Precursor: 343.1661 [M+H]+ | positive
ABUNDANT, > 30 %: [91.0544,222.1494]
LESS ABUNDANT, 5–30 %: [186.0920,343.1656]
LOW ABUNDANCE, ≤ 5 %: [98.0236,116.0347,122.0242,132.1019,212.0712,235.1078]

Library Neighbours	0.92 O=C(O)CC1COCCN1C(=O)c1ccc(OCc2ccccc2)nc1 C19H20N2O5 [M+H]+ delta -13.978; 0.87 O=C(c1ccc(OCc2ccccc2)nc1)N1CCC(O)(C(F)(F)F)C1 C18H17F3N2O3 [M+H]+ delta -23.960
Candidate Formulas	C16H23FN2O5 (-0.8 ppm), C19H22N2O4 (+2.5 ppm), C9H20F6N6O (-4.3 ppm), C19H25ClF2O (+7.7 ppm), C17H21F3N2O2 (+9.7 ppm); 56 CHNOPSFCl formulas within 10 ppm
Formula	C19H22N2O4
Fragments	186.0920 C12H12NO+; 91.0544 C7H7+
Smiles	CC(C)N(CCC(=O)O)C(=O)c1ccc(OCc2ccccc2)nc1
Instrument	Bruker timsTOF Pro 2
Collision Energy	20 eV
Ccs	185.1
